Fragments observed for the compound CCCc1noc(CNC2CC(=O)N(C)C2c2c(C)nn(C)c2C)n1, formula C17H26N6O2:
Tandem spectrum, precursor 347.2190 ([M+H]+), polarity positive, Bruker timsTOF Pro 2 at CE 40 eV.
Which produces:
<peaks>
m/z: 96.0452 | I: 197
m/z: 111.0922 | I: 147
m/z: 123.0565 | I: 163
m/z: 123.0925 | I: 769
m/z: 125.0715 | I: 1000
m/z: 135.0923 | I: 101
m/z: 147.0924 | I: 291
m/z: 149.1079 | I: 209
m/z: 162.1032 | I: 286
m/z: 163.1112 | I: 135
m/z: 164.1190 | I: 141
m/z: 174.1033 | I: 81
m/z: 176.0953 | I: 161
m/z: 176.1190 | I: 542
m/z: 178.1347 | I: 133
m/z: 191.1065 | I: 89
m/z: 192.1139 | I: 117
m/z: 204.1139 | I: 436
m/z: 219.1246 | I: 142
m/z: 274.1306 | I: 121
</peaks>
